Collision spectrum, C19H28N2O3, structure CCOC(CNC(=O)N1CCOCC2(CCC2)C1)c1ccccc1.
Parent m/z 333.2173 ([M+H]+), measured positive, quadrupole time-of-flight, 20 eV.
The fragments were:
Ion at 81.071, int. 124 = C6H9+
Ion at 88.040, int. 34 = C3H6NO2+
Ion at 142.123, int. 246 = C8H16NO+
Ion at 168.102, int. 90 = C9H14NO2+
Ion at 287.176, int. 1000 = C17H23N2O2+
Ion at 333.217, int. 70 = C19H29N2O3+
